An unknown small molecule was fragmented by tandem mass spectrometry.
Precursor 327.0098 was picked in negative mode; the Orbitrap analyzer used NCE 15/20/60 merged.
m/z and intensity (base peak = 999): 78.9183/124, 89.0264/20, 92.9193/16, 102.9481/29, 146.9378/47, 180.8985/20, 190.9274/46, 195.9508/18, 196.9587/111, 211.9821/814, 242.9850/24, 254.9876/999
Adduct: [M-H]-
Which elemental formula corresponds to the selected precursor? C11H12BrN4O3-
Determine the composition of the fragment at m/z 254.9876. C8H8BrN4O-
Are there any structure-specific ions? 78.9183 = bromide
Formula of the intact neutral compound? C11H13BrN4O3
Predicted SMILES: CC(C)c1nn2cnn(CCC(=O)O)c(=O)c2c1Br
